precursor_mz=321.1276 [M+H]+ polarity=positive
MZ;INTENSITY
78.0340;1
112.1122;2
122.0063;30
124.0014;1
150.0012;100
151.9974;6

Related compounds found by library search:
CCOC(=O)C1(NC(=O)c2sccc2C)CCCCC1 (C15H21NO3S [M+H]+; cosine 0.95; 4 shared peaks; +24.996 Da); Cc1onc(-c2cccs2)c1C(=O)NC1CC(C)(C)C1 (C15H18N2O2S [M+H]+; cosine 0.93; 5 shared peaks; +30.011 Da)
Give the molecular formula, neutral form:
C16H20N2O3S
Please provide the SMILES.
Cc1onc(-c2cccs2)c1C(=O)N1CCC(C(C)(C)O)C1
Which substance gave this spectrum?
2-{1-[5-methyl-3-(thiophen-2-yl)-1,2-oxazole-4-carbonyl]pyrrolidin-3-yl}propan-2-ol
Which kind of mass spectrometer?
Bruker timsTOF Pro 2
Which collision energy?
40 eV
Collision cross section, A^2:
171.8
